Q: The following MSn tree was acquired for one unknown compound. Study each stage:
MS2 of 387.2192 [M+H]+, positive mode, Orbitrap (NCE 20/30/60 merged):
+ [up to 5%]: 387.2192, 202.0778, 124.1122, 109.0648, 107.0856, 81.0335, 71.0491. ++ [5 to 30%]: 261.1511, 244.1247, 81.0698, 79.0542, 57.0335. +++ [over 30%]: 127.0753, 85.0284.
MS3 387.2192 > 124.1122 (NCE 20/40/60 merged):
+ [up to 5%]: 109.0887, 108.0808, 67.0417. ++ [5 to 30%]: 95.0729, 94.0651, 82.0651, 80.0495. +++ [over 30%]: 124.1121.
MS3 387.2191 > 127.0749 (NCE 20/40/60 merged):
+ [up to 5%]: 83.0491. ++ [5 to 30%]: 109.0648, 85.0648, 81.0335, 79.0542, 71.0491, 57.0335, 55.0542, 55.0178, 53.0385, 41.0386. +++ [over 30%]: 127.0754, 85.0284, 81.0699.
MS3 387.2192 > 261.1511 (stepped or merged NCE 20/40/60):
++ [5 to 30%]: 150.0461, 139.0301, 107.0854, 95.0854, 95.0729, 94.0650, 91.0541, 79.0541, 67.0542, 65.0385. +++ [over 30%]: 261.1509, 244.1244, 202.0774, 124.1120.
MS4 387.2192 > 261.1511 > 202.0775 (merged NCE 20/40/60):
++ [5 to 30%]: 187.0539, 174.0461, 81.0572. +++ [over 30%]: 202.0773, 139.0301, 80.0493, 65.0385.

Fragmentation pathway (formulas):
C21H28FN4O2+ -(C13H14FN3O2)-> C8H14N+
C21H28FN4O2+ -(C14H17FN4)-> C7H11O2+
C21H28FN4O2+ -(C7H10O2)-> C14H18FN4+ -(C3H9N)-> C11H9FN3+
What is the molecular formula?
C21H27FN4O2
What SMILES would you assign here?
N#Cc1cnc(N2CCC(C3(NC(=O)CCC4CCCO4)CC3)CC2)c(F)c1
